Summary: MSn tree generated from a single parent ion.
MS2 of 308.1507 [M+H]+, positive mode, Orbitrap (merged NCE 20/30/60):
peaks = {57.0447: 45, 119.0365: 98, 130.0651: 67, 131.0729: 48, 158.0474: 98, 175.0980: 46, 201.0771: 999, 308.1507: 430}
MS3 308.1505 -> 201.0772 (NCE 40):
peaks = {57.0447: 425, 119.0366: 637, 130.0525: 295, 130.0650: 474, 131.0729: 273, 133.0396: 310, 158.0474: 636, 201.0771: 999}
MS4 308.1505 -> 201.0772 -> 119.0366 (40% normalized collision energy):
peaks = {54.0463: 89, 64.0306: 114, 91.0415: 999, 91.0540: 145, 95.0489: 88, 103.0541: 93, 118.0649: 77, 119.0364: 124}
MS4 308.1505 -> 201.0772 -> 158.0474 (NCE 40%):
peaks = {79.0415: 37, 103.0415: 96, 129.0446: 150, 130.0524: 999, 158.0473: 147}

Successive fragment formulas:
C17H18N5O+ -(C7H9N)-> C10H9N4O+ -(C3H4N3)-> C7H5NO+
C17H18N5O+ -(C7H9N)-> C10H9N4O+ -(CH3N2)-> C9H6N2O+
{"formula": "C17H17N5O", "smiles": "Cc1cn(-c2ccc(NC(=O)Nc3ccccc3C)cc2)nn1", "name": "DDX3-IN-1"}
